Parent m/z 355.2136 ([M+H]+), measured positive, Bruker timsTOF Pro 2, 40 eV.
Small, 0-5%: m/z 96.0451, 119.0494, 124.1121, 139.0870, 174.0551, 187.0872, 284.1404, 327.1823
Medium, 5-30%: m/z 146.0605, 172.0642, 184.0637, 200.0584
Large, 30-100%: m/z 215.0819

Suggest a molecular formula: C20H26N4O2. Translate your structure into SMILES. COc1ccc(-n2nc(C(=O)N3CCC(N4CCCC4)C3)cc2C)cc1.
